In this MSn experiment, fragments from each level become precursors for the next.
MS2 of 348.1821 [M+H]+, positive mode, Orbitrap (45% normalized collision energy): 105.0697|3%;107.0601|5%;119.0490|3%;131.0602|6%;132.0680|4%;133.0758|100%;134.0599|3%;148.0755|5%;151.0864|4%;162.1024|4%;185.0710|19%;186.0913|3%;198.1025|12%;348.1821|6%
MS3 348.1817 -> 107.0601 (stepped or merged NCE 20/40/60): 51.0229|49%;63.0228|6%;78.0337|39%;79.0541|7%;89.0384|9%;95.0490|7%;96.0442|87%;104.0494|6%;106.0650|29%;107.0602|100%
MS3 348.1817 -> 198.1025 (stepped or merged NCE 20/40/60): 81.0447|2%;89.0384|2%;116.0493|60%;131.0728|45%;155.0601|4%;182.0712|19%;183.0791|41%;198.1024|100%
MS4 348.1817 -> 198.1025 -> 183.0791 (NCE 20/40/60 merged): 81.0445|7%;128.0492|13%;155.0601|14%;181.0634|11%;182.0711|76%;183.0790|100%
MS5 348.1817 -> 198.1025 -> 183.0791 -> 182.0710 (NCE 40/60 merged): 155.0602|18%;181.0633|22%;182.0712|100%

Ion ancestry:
C20H22N5O+ -(C14H15N3O)-> C6H7N2+
C20H22N5O+ -(C8H10N2O)-> C12H12N3+ -(CH3)-> C11H9N3+ -(H)-> C11H8N3+
{"formula": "C20H21N5O", "smiles": "CN(C(=O)c1ccc(Cn2ccnc2)cc1)C1CN(c2ccccn2)C1"}
